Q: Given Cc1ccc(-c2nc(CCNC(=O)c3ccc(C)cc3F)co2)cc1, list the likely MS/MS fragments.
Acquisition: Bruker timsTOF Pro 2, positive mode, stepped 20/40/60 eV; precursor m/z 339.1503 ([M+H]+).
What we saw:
dominant (30-100%) | 118.0656 [C8H8N+]	137.0404 [C8H6FO+]	186.0923	339.1508 [C20H20FN2O2+]
intermediate (5-30%) | 69.0337	83.0294	109.0453 [C7H6F+]	119.0605	158.0970 [C11H12N+]
minor (0-5%) | 91.0545 [C7H7+]	105.0704	131.0860	174.0917 [C11H12NO+]
